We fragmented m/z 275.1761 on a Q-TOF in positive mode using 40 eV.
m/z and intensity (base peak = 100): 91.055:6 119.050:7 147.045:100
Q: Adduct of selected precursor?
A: [M+H]+
Q: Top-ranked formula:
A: C16H22N2O2
Q: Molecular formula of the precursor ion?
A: C16H23N2O2+
Q: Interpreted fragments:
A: 147.045 C9H7O2+, 119.050 C8H7O+, 91.055 C7H7+
Q: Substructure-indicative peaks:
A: 91.055 = benzyl/tropylium
Q: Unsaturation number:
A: 7
Q: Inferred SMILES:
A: CNCC1CCCN(C(=O)c2ccc3c(c2)CCO3)C1
